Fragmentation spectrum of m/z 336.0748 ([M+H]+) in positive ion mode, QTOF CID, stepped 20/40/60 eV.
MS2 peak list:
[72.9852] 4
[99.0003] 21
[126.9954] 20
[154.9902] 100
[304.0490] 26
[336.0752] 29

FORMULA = C15H14ClN3O4
SMILES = COC(=O)c1n[nH]c2c1CN(C(=O)c1cc(O)ccc1Cl)CC2
